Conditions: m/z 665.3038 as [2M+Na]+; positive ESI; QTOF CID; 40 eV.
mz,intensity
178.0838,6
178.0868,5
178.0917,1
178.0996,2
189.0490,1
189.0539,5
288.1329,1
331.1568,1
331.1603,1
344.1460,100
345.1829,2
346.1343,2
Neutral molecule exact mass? 321.1576
Provide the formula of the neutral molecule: C17H23NO5
Which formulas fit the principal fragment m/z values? 344.1460 C17H23NNaO5+; 178.0868 C10H12NO2+; 178.0838 C8H13NNaO2+
Hydrogen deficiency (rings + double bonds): 7
Canonical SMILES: COc1ccc(CC(=O)N(CCC(=O)O)C2CCOCC2)cc1
